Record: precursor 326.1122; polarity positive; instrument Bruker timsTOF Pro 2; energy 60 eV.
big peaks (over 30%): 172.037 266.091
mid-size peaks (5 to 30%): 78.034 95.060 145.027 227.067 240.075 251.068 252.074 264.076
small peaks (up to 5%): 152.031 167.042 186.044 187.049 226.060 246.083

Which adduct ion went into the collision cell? [M+H]+. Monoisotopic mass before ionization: 325.1038. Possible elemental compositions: C17H18ClF2NO (+1.3 ppm), C15H14F3N3O2 (+3.4 ppm), C20H14F3N (-9.0 ppm); 57 CHNOPSFCl formulas within 10 ppm. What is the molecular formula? C15H14F3N3O2. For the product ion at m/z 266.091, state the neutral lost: C2H4O2. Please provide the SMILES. c1ccc(C(F)(F)F)cc1-c1nnc2n1CC(C(=O)OC)CC2.
